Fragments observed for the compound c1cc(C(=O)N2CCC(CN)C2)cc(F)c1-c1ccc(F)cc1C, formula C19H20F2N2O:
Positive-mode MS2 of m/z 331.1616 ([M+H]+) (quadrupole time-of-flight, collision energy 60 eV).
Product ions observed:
strong (>30%): 183.0613 188.0443 [C12H6F2+]
medium (5-30%): 201.0521 [C13H7F2+] 203.0672 [C13H9F2+] 231.0635 [C14H9F2O+]
weak (<5%): 163.0556 [C10H8FO+] 170.0533 182.0533
Collision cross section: 188.9
